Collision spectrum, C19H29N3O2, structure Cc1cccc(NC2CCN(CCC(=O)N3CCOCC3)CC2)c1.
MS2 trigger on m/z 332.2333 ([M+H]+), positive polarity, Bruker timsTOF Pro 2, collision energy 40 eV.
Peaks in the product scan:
Strong [above 30% of base peak]: 160.1126 142.0867
Medium [5-30%]: 114.0552 96.0808 203.1549 225.1603 138.0922 98.0971
Collision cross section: 191.7
